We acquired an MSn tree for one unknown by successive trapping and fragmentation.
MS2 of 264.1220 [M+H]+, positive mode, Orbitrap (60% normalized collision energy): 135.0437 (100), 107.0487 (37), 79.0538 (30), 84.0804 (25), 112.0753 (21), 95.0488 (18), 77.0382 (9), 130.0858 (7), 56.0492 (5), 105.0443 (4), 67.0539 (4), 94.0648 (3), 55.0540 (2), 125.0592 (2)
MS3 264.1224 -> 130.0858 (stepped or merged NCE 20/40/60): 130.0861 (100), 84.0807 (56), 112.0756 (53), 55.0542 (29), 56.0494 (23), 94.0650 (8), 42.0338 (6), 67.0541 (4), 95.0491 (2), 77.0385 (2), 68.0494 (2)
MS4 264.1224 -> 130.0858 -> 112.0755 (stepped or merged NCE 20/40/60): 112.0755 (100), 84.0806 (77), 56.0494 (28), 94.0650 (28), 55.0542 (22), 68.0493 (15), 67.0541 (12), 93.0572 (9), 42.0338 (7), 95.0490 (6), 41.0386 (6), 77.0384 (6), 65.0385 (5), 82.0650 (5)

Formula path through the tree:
C14H18NO4+ -(C8H6O2)-> C6H12NO2+ -(H2O)-> C6H10NO+
formula	C14H17NO4
smiles	Cc1ccc(O)c(C(=O)N2CCC(C(=O)O)CC2)c1
